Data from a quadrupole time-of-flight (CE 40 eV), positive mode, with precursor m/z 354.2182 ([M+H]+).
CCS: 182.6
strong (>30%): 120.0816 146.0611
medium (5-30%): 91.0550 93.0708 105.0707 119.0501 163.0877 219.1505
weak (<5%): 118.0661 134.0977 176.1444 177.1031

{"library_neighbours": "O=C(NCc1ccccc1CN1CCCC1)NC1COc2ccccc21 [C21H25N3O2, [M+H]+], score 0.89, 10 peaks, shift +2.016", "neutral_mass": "353.2103", "formula": "C21H27N3O2", "precursor_ion": "C21H28N3O2+", "diagnostic_ions": "91.0550 = benzyl/tropylium", "rdbe": "10", "smiles": "CC(C)N(C)Cc1ccccc1CNC(=O)NC1COc2ccccc21"}
